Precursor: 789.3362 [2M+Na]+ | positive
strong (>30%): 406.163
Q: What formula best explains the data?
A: C22H25NO5
Q: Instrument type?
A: Bruker timsTOF Pro 2
Q: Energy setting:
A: 20 eV
Q: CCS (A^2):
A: 259.8
